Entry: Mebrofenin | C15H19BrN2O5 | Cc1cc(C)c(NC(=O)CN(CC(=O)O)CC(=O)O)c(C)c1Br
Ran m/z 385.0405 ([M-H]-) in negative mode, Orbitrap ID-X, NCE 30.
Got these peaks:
     peak_mz       Height          Ion
     59.0136            4      C2H3O2-
     78.9185           37          Br-
     86.0244            3     C3H4NO2-
    100.0401           12     C4H6NO2-
    112.0036            3     C4H2NO3-
    128.0350            7     C5H6NO3-
    172.0243            3     C6H6NO5-
    212.0073           16    C9H11BrN-
    279.0489           19  C13H16BrN2-
    281.0285           11 C12H14BrN2O-
    295.0436           20 C13H16BrN2O-
    297.0592          100 C13H18BrN2O-
    307.0073           99 C13H12BrN2O2-
    341.0485           21 C14H18BrN2O3-
    367.0277           40 C15H16BrN2O4-
    385.0383            7 C15H18BrN2O5-
